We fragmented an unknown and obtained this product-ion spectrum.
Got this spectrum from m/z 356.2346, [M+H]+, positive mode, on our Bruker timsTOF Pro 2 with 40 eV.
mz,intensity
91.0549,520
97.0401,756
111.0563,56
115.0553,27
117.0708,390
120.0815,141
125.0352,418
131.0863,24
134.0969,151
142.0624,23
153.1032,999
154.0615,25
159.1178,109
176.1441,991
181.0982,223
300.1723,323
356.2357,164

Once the [M+H]+ adduct is accounted for, M = 356.2346 - 1.0073 = 355.2273 Da.
Exam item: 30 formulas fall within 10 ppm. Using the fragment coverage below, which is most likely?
C18H30FN3O3 +0.6 ppm, 93%
C21H29N3O2 +3.8 ppm, 100%
C18H33N3O2S -5.7 ppm, 93%
C14H26FN9O +8.1 ppm, 80%
Best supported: C21H29N3O2, mass error +3.8 ppm, RDBE 9.
Product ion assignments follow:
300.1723 C17H22N3O2+, loss of butene (C4H8)
181.0982 C9H13N2O2+, loss of C12H17N
176.1441 C12H18N+, loss of C9H12N2O2
153.1032 C8H13N2O+, loss of C13H17NO
134.0969 C9H12N+, loss of C12H18N2O2
125.0352 C5H5N2O2+, loss of C16H25N
117.0708 C9H9+, loss of C12H21N3O2
97.0401 C4H5N2O+, loss of C17H25NO
91.0549 C7H7+, loss of C14H23N3O2
Identified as CC(C)Cn1[nH]c(CC(=O)N2CC(c3ccccc3)(C(C)C)C2)cc1=O (molecular formula C21H29N3O2).
